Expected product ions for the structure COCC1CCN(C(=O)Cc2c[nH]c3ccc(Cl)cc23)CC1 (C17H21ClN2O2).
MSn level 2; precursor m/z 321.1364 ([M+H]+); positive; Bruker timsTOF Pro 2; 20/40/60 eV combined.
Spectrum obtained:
- > 30 %: 164.0268 [C9H7ClN+] 321.1373 [C17H22ClN2O2+] 130.1232 [C7H16NO+] 98.0972 [C6H12N+]
- 5–30 %: 128.0504 [C9H6N+] 129.0576 [C9H7N+]
- ≤ 5 %: 101.0392 [C8H5+]
